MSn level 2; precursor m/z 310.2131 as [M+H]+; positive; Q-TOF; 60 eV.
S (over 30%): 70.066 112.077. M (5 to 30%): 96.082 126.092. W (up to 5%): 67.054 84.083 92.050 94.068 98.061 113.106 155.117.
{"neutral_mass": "309.2052", "precursor_ion": "C16H28N3O3+", "fragments": "126.092 C7H12NO+; 112.077 C6H10NO+; 98.061 C5H8NO+; 96.082 C6H10N+; 70.066 C4H8N+", "formula": "C16H27N3O3", "rdbe": "5", "groups": "amide; tertiary amine; piperidine; morpholine", "smiles": "CC(=O)NC1CCN(CC(=O)N2CCOCC2C2CC2)CC1"}
